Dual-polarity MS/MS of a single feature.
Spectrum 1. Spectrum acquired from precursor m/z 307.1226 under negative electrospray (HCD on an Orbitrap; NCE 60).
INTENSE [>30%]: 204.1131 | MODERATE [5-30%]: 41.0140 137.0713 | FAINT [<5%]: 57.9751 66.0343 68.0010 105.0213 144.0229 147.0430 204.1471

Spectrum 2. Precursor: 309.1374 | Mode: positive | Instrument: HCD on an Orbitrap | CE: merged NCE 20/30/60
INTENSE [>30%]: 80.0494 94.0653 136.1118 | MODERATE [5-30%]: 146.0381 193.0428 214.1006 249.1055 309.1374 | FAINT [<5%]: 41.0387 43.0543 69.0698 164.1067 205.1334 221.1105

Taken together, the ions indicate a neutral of 308.1299 from 307.1226 as [M-H]-, 308.1301 from 309.1374 as [M+H]+.
Q: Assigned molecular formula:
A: C14H20N4O2S
Q: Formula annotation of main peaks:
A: from the [M+H]+ precursor, 214.1006 C9H16N3OS+, 146.0381 C4H8N3OS+, 136.1118 C9H14N+, 94.0653 C6H8N+, 80.0494 C5H6N+
Q: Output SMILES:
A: COCc1nnc(NC(=O)C(CC(C)C)n2cccc2)s1
